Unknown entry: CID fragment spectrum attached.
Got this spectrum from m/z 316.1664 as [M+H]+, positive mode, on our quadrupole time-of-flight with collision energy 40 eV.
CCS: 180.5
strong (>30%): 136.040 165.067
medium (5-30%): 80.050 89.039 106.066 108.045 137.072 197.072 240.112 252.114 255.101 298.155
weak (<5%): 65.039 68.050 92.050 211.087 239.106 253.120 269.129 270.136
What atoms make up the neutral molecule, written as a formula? C17H21N3O3. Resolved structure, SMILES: O=C(Nc1ccc(COCC)cc1)c1c(C)c(C)nn(C)c1=O. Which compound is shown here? N-[4-(ethoxymethyl)phenyl]-2,5,6-trimethyl-3-oxo-2,3-dihydropyridazine-4-carboxamide.
